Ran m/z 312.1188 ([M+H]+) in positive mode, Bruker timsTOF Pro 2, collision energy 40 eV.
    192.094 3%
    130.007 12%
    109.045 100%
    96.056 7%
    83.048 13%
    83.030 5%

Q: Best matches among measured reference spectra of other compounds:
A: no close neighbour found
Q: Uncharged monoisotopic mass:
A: 311.1104
Q: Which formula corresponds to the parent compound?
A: C14H18FN3O2S
Q: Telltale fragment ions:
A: 109.045 = fluorobenzyl
Q: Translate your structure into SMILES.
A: C(C)(C)Cn1nccc1NS(=O)(=O)Cc1cccc(F)c1
